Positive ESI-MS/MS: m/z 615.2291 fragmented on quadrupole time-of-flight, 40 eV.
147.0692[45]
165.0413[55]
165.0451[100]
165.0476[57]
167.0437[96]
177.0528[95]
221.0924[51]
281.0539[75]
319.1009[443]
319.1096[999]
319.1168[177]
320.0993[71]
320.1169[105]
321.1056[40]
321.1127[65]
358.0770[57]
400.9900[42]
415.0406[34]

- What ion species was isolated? [2M+Na]+
- Which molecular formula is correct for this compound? C14H20N2O3S
- Precursor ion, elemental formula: C28H40N4NaO6S2+
- Annotate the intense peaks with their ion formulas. 177.0528 C8H10NaO3+; 165.0476 C8H9N2S+
- Can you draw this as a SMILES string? C1CCC(C(=O)N(C)Cc2csc(C)n2)CC1C(=O)O
